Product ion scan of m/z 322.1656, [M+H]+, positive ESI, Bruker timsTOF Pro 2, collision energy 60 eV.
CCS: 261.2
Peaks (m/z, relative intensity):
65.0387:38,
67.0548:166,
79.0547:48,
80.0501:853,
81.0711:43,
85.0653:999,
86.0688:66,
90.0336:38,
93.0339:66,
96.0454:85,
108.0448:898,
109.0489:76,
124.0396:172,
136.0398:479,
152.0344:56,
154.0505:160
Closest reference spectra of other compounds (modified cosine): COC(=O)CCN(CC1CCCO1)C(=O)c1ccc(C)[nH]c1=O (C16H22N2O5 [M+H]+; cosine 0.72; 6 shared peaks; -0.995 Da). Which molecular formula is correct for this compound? C17H23NO5. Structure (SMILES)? CC(C)Oc1ccc(C(=O)O)cc1NC(=O)CC1CCCCO1. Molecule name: 3-[2-(oxan-2-yl)acetamido]-4-(propan-2-yloxy)benzoic acid.
